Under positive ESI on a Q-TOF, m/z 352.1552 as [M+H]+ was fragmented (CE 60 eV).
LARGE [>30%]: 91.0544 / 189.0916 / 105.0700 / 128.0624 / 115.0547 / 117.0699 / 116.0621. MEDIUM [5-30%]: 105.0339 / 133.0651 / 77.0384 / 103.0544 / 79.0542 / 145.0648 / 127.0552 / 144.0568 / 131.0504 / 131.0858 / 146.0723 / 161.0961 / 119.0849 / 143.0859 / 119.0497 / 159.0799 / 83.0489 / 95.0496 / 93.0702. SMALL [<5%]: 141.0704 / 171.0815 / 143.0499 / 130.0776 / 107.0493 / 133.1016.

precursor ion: C21H22NO4+
diagnostic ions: 105.0339 = benzoyl; 91.0544 = benzyl/tropylium; 77.0384 = phenyl
formula: C21H21NO4
groups: carboxylic acid, amide, benzene ring
smiles: O=C(O)C1CN(C(=O)c2ccc(C3CCOCC3)cc2)c2ccccc21
